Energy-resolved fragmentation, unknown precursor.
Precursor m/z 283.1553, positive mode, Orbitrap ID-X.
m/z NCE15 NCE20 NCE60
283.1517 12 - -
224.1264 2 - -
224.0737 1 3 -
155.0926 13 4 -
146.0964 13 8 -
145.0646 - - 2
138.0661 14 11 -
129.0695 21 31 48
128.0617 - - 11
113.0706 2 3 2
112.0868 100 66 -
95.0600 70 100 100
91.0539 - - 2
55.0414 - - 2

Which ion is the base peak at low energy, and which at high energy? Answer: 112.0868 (C5H10N3+) and 95.0600 (C5H7N2+), respectively.
{"adduct": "[M+H]+", "fragments": "155.0926 C6H11N4O+, 146.0964 C10H12N+, 138.0661 C6H8N3O+, 129.0695 C10H9+, 128.0617 C10H8+, 112.0868 C5H10N3+, 95.0600 C5H7N2+", "formula": "C16H18N4O", "smiles": "Cn1ccc(CNC(=O)N2C3CCC2c2ccccc23)n1"}
